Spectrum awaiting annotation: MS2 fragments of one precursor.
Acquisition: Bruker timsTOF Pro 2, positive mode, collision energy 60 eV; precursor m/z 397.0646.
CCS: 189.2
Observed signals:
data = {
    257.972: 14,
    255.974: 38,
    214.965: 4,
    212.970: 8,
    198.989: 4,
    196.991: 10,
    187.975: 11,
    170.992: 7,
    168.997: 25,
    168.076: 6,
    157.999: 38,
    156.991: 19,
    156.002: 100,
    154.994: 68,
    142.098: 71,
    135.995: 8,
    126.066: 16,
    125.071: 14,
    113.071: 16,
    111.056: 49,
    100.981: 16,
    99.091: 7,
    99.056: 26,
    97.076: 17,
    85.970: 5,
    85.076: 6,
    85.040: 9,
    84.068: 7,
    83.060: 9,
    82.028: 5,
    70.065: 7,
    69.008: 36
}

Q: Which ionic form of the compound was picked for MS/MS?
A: [M+H]+
Q: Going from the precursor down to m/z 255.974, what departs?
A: C6H11N3O
Q: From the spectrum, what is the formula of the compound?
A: C15H14ClFN6O2S
Q: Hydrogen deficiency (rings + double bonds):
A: 11
Q: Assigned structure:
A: O=C(Nc1nnc(-c2ccc(Cl)cc2F)s1)N1CCN2C(=O)NCC2C1
